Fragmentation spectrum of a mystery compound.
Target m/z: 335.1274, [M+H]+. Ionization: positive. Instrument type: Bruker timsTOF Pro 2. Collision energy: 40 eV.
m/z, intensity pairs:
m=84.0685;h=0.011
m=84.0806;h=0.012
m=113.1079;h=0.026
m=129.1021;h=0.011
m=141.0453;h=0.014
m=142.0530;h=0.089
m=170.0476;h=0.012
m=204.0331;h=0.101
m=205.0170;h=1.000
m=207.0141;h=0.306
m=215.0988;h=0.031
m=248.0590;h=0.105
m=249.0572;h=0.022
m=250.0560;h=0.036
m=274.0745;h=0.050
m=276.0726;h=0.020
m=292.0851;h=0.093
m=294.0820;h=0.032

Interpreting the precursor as [M+H]+ gives M = 335.1274 - 1.0073, i.e. 334.1201 Da.
Accurate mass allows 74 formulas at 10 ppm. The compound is C16H19ClN4O2 (+1.4 ppm, 9 rings plus double bonds).
My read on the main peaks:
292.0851 C14H15ClN3O2+, loss of C2H5N
274.0745 C14H13ClN3O+, loss of C2H7NO
248.0590 C12H11ClN3O+, loss of C4H9NO
205.0170 C10H6ClN2O+, loss of C6H14N2O
204.0331 C10H7ClN3+, loss of C6H13NO2
142.0530 C9H6N2+, loss of C7H14ClN2O2
The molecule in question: 2-{4-[1-(2-chlorophenyl)-1H-pyrazole-3-carbonyl]piperazin-1-yl}ethan-1-ol (C16H19ClN4O2), SMILES O=C(c1ccn(-c2ccccc2Cl)n1)N1CCN(CCO)CC1.
